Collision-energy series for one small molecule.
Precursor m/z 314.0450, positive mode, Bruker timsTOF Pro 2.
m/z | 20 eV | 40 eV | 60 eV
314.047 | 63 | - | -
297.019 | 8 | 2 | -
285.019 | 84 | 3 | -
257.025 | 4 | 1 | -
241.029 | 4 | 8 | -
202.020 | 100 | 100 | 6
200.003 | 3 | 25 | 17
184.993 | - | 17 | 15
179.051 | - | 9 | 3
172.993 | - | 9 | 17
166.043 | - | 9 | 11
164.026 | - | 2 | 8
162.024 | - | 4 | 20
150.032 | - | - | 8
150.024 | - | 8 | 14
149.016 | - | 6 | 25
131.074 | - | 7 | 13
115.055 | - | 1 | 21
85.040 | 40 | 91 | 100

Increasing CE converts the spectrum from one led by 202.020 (C9H10Cl2N+) to one led by 85.040 (C3H5N2O+).
{"adduct": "[M+H]+", "fragments": "285.019 C12H11Cl2N2O2+, 202.020 C9H10Cl2N+, 200.003 C9H8Cl2N+, 184.993 C9H7Cl2+, 172.993 C8H7Cl2+, 166.043 C9H9ClN+, 150.024 C9H7Cl+, 149.016 C9H6Cl+", "formula": "C13H13Cl2N3O2", "smiles": "O=C1NCC(C(=O)N2CCc3c(ccc(Cl)c3Cl)C2)N1"}
